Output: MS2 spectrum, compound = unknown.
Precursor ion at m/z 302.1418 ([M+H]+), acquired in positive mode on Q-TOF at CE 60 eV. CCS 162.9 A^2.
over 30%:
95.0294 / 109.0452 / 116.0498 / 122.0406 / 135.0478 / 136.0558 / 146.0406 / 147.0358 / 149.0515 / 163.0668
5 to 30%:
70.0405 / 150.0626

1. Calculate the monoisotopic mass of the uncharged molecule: 301.1339
2. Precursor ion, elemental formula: C15H17FN5O+
3. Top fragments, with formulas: 163.0668 C9H8FN2+, 149.0515 C8H6FN2+, 146.0406 C9H5FN+, 122.0406 C7H5FN+, 95.0294 C6H4F+
4. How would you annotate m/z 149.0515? C8H6FN2+
5. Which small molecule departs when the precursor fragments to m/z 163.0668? C6H9N3O
6. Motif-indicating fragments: 109.0452 = fluorobenzyl
7. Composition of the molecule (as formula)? C15H16FN5O
8. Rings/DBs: 10
9. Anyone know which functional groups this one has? aniline nitrogen, nitrile, benzene ring, morpholine, aryl fluoride
10. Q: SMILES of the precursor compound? CCn1cnnc1C1CN(c2cccc(F)c2C#N)CCO1
